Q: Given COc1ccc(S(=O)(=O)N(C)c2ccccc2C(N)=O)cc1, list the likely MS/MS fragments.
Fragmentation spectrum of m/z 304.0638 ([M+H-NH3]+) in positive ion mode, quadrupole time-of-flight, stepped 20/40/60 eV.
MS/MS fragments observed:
77.0385 | 53 (C6H5+); 92.0260 | 35 (C6H4O+); 95.0495 | 4 (C6H7O+); 104.0496 | 5 (C7H6N+); 107.0494 | 37 (C7H7O+); 123.0445 | 24; 135.0554 | 8; 149.0402 | 7; 171.0116 | 100 (C7H7O3S+); 173.0083 | 6; 197.0841 | 6; 304.0639 | 7 (C15H14NO4S+)
CCS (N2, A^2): 160.3
